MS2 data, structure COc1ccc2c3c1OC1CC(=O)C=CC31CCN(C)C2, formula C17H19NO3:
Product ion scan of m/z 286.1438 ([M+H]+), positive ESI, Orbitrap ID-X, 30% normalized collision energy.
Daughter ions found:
STRONG (>30%):
229.087 [C14H13O3+]	225.092 [C15H13O2+]	58.065 [C3H8N+]
MEDIUM (5-30%):
286.145 [C17H20NO3+]	201.091 [C13H13O2+]	197.096 [C14H13O+]
WEAK (<5%):
173.096 [C12H13O+]	195.081 [C14H11O+]
